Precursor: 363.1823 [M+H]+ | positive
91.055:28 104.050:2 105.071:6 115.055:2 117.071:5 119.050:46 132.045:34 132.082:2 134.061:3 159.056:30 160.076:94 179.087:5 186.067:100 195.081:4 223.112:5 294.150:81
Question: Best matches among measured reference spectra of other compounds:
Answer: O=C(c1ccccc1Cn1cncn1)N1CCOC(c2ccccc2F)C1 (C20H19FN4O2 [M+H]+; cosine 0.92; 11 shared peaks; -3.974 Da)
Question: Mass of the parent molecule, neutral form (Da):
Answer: 362.1743
Question: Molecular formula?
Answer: C21H22N4O2
Question: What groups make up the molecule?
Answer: amide; benzene ring; morpholine
Question: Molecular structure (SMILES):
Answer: c1(C2(C)CN(C(=O)c3ccccc3Cn3cncn3)CCO2)ccccc1
Question: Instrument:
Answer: Bruker timsTOF Pro 2
Question: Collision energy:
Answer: 40 eV
Question: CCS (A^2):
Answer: 180.2
